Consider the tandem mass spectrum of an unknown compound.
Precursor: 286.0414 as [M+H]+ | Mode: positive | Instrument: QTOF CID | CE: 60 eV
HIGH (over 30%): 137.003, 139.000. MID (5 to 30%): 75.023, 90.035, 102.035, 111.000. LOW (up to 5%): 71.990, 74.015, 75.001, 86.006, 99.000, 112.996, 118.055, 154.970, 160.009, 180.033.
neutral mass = 285.0339
formula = C11H12ClN3O2S
rdbe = 7
groups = alcohol; aniline nitrogen; benzene ring; aryl chloride
smiles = c1(NCC(O)CO)nnc(-c2ccccc2Cl)s1
